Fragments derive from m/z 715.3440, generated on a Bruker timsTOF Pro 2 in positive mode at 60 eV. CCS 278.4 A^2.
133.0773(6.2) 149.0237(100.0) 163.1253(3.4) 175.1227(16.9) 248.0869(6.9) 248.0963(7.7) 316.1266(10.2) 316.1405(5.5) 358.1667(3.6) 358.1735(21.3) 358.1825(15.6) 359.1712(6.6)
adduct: [2M+H]+
neutral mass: 357.1689
formula: C19H23N3O4
groups: amide, alcohol, benzene ring, pyrrolidine, pyrazole
smiles: CC(C)n1cc(C2CN(C(=O)c3cccc4c3OCO4)CC2CO)cn1
